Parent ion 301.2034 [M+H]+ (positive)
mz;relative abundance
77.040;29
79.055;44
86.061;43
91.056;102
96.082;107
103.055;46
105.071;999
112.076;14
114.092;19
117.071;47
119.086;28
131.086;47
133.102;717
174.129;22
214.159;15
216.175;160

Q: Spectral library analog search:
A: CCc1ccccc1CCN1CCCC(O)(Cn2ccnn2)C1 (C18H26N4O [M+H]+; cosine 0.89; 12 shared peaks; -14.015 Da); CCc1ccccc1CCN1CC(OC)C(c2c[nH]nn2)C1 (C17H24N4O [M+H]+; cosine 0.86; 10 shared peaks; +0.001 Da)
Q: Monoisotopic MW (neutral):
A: 300.1950
Q: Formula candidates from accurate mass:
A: C16H29ClN2O (-2.4 ppm), C17H24N4O (+3.7 ppm), C11H26F2N4O3 (-3.9 ppm), C10H21FN10 (+8.8 ppm); 11 CHNOPSFCl formulas within 10 ppm
Q: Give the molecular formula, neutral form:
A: C17H24N4O
Q: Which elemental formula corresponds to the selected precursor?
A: C17H25N4O+
Q: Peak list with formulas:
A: 216.175 C15H22N+; 133.102 C10H13+; 131.086 C10H11+; 117.071 C9H9+; 105.071 C8H9+; 103.055 C8H7+; 96.082 C6H10N+; 91.056 C7H7+
Q: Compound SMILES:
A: CCc1ccc(CCN2CCC(O)(Cn3ccnn3)C2)cc1
Q: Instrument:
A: Bruker timsTOF Pro 2
Q: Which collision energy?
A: 40 eV
Q: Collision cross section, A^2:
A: 171.2
